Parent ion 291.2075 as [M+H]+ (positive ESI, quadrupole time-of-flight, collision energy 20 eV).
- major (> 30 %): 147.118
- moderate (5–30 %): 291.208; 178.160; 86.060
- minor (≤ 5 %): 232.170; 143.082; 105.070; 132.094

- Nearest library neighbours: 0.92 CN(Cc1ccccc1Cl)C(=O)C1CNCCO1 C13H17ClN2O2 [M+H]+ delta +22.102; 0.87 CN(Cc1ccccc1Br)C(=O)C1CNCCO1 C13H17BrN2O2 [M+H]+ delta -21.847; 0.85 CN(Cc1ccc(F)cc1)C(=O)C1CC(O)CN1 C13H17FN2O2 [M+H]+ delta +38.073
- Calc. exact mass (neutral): 290.1994
- Composition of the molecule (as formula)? C17H26N2O2
- The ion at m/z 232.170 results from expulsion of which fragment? C2H5NO
- Propose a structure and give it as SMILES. CN(Cc1ccc(C(C)(C)C)cc1)C(=O)C1COCCN1
